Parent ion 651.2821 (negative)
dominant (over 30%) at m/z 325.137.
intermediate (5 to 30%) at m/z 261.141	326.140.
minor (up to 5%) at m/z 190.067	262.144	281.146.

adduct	[2M-H]-
formula	C16H20F2N2O3
precursor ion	C32H39F4N4O6-
fragments	325.137 C16H19F2N2O3-; 261.141 C15H18FN2O-
groups	carboxylic acid, amide, tertiary amine, benzene ring, aryl fluoride
smiles	CN(C)CCN(CC(=O)O)C(=O)C1CC1c1cccc(F)c1F
name	2-{1-[2-(2,3-difluorophenyl)cyclopropyl]-N-[2-(dimethylamino)ethyl]formamido}acetic acid
instrument	Bruker timsTOF Pro 2
collision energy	stepped 20/40/60 eV
ccs	244.8
